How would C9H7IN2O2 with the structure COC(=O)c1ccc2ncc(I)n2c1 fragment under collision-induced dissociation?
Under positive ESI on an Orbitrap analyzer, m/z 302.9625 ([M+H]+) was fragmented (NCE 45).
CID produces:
176.058	999	C9H8N2O2+
145.040	879	C8H5N2O+
302.963	320	C9H8IN2O2+
260.952	71	C7H6IN2O+
118.053	51	C7H6N2+
137.047	45
